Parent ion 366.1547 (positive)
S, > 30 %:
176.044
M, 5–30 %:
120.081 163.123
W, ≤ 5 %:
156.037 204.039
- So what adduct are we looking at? [M+H]+
- So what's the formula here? C17H18F3N5O
- Which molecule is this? 1-(4-phenylpiperazin-1-yl)-2-{[4-(trifluoromethyl)pyrimidin-2-yl]amino}ethan-1-one
- 2D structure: O=C(CNc1nccc(C(F)(F)F)n1)N1CCN(c2ccccc2)CC1
- Which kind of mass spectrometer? Bruker timsTOF Pro 2
- Collision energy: 40 eV
- Collision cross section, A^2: 184.5
